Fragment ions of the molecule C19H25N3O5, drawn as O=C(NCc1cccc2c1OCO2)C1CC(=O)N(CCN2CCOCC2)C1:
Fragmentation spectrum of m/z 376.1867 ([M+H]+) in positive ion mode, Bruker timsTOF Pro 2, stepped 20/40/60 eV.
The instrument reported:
MZ           abundance
77.0386      4
79.0542      3
82.0651      7
110.0603     40
114.0918     4
135.0445     53
289.1189     65
376.1869     100
CCS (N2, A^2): 181.3
